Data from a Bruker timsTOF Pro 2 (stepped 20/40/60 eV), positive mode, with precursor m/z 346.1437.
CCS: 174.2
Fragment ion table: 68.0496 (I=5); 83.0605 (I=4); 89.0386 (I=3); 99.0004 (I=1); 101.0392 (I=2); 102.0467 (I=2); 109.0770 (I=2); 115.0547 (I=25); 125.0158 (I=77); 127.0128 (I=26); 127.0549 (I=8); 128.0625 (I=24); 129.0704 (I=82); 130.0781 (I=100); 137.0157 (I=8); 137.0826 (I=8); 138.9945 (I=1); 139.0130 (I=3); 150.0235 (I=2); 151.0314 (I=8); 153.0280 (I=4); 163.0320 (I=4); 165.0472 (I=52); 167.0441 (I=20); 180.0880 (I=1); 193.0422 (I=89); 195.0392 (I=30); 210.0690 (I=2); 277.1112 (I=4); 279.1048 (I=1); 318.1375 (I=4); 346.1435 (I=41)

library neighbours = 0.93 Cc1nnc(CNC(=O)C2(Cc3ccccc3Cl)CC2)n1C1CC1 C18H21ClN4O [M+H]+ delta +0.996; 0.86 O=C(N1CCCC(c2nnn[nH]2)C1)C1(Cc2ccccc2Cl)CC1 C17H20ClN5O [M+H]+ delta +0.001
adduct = [M+H]+
candidate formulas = C17H20ClN5O (+2.3 ppm), C9H18F3N7O4 (-2.4 ppm), C18H15N7O (+7.6 ppm), C11H25Cl2N5O3 (+8.6 ppm), C19H23NO3S (-10.0 ppm); 63 CHNOPSFCl formulas within 10 ppm
formula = C17H20ClN5O
precursor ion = C17H21ClN5O+
fragments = 193.0422 C11H10ClO+; 130.0781 C10H10+; 129.0704 C10H9+
diagnostic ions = 125.0158 = chlorobenzyl
groups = amide; primary amine; benzene ring; pyrrolidine; aryl chloride
smiles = c1cnnn1C1CN(C(=O)C2(Cc3ccccc3Cl)CC2)CC1N
name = (3R,4S)-1-{1-[(2-chlorophenyl)methyl]cyclopropanecarbonyl}-4-(1H-1,2,3-triazol-1-yl)pyrrolidin-3-amine
